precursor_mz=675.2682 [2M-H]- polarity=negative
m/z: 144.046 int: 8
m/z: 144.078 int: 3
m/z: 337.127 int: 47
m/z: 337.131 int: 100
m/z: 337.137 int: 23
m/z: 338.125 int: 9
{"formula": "C18H18N4O3", "smiles": "Cn1nccc1C1OCCC1NC(=O)c1cc(O)nc2ccccc12", "instrument": "Bruker timsTOF Pro 2", "collision_energy": "40 eV", "ccs": "251.9"}
